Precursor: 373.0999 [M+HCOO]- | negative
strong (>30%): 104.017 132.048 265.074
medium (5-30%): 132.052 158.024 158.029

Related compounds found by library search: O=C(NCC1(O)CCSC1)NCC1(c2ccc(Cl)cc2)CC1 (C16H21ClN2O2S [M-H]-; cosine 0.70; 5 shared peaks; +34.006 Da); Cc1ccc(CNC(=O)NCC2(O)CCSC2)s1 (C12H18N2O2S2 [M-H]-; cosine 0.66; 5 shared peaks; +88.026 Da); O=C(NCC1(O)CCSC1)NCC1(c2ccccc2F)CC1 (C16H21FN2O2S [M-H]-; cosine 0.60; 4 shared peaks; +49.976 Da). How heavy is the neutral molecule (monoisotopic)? 328.1012. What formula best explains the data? C15H21ClN2O2S. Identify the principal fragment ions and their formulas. 265.074 C13H14ClN2O2-; 132.048 C5H10NOS-; 104.017 C3H6NOS-. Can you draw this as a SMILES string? O=C(NCCCc1ccc(Cl)cc1)NCC1(O)CCSC1. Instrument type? Bruker timsTOF Pro 2. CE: 40 eV. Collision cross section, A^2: 190.1.
